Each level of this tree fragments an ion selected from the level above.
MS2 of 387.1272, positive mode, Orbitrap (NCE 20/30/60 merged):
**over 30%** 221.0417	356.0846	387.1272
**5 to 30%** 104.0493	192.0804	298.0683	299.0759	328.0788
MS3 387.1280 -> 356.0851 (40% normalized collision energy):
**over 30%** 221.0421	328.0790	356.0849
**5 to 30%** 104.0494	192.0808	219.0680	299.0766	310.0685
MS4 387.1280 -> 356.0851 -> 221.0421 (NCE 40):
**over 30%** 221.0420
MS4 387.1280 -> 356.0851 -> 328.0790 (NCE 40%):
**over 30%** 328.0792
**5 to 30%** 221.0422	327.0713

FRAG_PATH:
C22H19N4OS+ -(CH5N)-> C21H14N3OS+ -(N2)-> C21H14NOS+
Ionized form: [M+H]+. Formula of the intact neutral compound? C22H18N4OS. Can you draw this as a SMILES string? CNC(=O)c1ccccc1Sc1ccc2c(C=Cc3ccccn3)n[nH]c2c1. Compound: Axitinib.
